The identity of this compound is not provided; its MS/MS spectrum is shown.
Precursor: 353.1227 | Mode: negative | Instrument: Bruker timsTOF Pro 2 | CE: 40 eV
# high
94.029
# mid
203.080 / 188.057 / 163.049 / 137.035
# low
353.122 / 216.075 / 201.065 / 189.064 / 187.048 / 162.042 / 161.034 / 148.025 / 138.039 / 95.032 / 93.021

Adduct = [M-H]-
Formula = C16H17F3N4O2
Groups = amide; pyridine; piperidine; imidazole; trifluoromethyl
Smiles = Cn1cc(C(F)(F)F)nc1C1CCCN(C(=O)c2cccc(=O)[nH]2)C1
